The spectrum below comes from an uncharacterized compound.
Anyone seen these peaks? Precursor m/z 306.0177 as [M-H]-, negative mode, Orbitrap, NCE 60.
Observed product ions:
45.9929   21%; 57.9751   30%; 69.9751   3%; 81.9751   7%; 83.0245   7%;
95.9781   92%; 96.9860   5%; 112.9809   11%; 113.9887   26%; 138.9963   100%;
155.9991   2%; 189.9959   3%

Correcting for [M-H]-, the parent compound comes out at 306.0177 + 1.0073 = 307.0250 Da.
Entry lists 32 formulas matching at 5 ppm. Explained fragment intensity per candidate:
C7H9F4N3O4S 0.0 ppm, 99%
C12H12ClF2NO2S +1.4 ppm, 97%
C10H11F2N3O2S2 -3.6 ppm, 100%
C10H8F3N3O3S +3.7 ppm, 100%
C12H9N3O5S -4.3 ppm, 100%
Coverage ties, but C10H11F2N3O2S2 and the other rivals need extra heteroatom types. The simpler C12H9N3O5S is right (-4.3 ppm; RDBE 10).
Assign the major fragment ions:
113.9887 C3H2N2OS-, loss of C9H6NO4
112.9809 C3HN2OS-, loss of C9H7NO4
96.9860 C3HN2S-, loss of C9H7NO5
95.9781 C3N2S-, loss of C9H8NO5
81.9751 C3NS-, loss of C9H8N2O5
45.9929 NO2-, loss of C12H8N2O3S
Each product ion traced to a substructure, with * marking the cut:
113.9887 *c1ncc([N+](*)=O)s1
112.9809 *c1ncc([N+](*)=O)s1
96.9860 *Nc1ncc(*)s1
95.9781 *Nc1ncc(*)s1
Identify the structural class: Benzene and substituted derivatives / Benzoic acids and derivatives
Annotated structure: Nitazoxanide (C12H9N3O5S), CC(=O)Oc1ccccc1C(=O)Nc1ncc([N+](=O)[O-])s1
